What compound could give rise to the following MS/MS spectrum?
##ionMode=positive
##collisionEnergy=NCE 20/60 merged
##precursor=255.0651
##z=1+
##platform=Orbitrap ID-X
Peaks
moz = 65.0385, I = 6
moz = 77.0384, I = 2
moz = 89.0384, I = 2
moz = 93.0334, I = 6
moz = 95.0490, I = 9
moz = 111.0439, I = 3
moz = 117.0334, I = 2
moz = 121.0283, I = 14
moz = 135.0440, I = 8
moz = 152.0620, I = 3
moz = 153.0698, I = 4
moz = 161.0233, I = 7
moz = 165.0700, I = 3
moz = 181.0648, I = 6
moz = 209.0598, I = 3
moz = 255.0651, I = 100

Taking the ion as [M+H]+, the neutral mass is 255.0651 - 1.0073 = 254.0578 Da.
Candidates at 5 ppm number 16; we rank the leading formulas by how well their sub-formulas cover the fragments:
C15H10O4 -0.3 ppm, 100%
C6H12FN4O4P -0.8 ppm, 100%
C9H11N4O3P +3.7 ppm, 96%
C12H11FO5 -4.8 ppm, 76%
Fragment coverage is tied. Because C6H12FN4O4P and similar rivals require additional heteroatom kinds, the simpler C15H10O4 is chosen (-0.3 ppm; RDBE 11).
Breaking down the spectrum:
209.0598 C14H9O2+, loss of CH2O2
111.0439 C6H7O2+, loss of C9H4O2
95.0490 C6H7O+, loss of C9H4O3
93.0334 C6H5O+, loss of C9H6O3
65.0385 C5H5+, loss of C10H6O4
Fragment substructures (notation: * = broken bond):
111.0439 *c1ccc(O)c(O)c1
Everything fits 3',4'-Dihydroxyflavone, C15H10O4, SMILES O=c1cc(-c2ccc(O)c(O)c2)oc2ccccc12.
Chemical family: Phenylpropanoids and polyketides > Flavonoids
